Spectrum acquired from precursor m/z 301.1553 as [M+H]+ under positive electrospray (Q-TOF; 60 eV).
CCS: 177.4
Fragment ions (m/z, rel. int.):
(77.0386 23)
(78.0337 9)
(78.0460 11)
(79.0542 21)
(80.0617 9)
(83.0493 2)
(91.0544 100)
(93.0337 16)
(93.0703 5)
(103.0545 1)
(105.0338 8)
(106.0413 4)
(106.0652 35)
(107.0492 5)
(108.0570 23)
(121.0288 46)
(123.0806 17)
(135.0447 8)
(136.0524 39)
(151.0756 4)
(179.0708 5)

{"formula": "C17H20N2O3", "smiles": "COc1cc(C(=O)NCCc2ccccn2)cc(OC)c1C", "name": "3,5-dimethoxy-4-methyl-N-[2-(pyridin-2-yl)ethyl]benzamide"}
